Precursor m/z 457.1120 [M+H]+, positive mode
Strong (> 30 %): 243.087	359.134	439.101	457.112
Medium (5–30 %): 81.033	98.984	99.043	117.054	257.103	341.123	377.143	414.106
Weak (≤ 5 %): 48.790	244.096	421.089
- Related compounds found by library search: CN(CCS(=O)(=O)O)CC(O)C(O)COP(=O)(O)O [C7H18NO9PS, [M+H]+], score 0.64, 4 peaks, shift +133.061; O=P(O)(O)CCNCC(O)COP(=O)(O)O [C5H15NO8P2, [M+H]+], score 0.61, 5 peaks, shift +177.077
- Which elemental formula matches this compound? C17H21N4O9P
- Which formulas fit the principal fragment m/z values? 439.101 C17H20N4O8P+, 359.134 C17H19N4O5+, 243.087 C12H11N4O2+
- Based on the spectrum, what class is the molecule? Nucleosides, nucleotides, and analogues / Flavin nucleotides
- What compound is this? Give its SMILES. C(O)(Cn1c2nc(=O)[nH]c(=O)c-2nc2cc(C)c(C)cc21)C(O)C(O)COP(=O)(O)O
- Which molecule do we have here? flavin mononucleotide
- Producer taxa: Homo sapiens
- Instrument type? Orbitrap ID-X
- Which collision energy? 20% (normalized)
